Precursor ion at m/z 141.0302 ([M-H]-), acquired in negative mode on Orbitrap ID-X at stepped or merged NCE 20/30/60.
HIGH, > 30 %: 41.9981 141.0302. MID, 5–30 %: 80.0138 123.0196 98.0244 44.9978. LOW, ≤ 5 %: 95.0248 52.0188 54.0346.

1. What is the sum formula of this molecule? C5H6N2O3
2. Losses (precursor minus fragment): H2O (water) to 123.0196
3. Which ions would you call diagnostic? 41.9981 = cyanate
4. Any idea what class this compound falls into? Organoheterocyclic compounds > Diazines > Pyrimidines and pyrimidine derivatives
5. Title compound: 5-Hydroxymethyluracil
6. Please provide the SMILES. c1(CO)c[nH]c(=O)[nH]c1=O
